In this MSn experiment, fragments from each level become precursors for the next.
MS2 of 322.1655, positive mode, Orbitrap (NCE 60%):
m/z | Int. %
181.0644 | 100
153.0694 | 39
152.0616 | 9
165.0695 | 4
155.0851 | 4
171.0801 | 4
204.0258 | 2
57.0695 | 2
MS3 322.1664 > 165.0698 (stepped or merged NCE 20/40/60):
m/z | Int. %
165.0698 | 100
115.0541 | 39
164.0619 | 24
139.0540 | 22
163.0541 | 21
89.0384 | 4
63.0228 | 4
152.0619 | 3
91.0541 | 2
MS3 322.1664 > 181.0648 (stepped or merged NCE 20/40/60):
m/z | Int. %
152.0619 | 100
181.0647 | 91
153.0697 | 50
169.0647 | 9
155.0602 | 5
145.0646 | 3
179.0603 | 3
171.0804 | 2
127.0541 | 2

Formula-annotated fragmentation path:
C18H20N5O+ -(C5H11N5O)-> C13H9+
C18H20N5O+ -(C5H11N5)-> C13H9O+
Which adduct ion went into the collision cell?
[M+H]+
Which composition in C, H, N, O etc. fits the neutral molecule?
C18H19N5O
Substance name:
N-(2-butyl-2H-tetraazol-5-yl)[1,1'-biphenyl]-4-carboxamide
Resolved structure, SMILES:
CCCCn1nnc(NC(=O)c2ccc(-c3ccccc3)cc2)n1
